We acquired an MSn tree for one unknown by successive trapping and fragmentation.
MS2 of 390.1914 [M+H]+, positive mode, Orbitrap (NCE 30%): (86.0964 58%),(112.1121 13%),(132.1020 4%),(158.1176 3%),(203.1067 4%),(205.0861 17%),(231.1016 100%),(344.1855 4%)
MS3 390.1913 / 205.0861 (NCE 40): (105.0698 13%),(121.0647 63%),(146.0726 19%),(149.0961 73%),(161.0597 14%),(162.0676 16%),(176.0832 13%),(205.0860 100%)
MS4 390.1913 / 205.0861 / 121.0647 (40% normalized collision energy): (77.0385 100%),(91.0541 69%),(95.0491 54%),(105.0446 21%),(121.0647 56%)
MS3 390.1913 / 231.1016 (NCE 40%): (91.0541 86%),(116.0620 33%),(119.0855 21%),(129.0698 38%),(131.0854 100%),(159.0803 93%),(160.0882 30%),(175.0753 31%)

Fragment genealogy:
C21H28NO6+, minus C9H15NO3 gives C12H13O3+, minus C4H4O2 gives C8H9O+
C21H28NO6+, minus C7H13NO3 gives C14H15O3+
{"formula": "C21H27NO6", "class": "Carboxylic acids and derivatives", "smiles": "Cc1c(C)c2ccc(OC(C)C(=O)NC(CC(C)C)C(=O)O)c(C)c2oc1=O"}
